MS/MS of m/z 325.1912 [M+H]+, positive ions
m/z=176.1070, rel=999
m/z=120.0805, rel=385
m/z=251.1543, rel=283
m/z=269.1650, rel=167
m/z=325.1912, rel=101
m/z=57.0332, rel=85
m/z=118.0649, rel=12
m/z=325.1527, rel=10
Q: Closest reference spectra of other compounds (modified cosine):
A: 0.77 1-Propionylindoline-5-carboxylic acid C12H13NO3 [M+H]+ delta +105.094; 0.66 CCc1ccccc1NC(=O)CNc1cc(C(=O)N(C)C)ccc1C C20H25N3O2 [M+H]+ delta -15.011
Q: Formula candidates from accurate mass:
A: C11H26FN6O2P (+0.1 ppm), C20H24N2O2 (+0.4 ppm), C15H27F3N2S (-2.4 ppm), C12H28N4O4S (+2.5 ppm); 13 CHNOPSFCl formulas within 5 ppm
Q: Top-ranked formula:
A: C20H24N2O2
Q: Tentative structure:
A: N(CCN(C(=O)CC)c1ccccc1)(C(=O)CC)c1ccccc1
Q: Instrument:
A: Orbitrap ID-X
Q: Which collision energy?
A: stepped or merged NCE 15/20/60
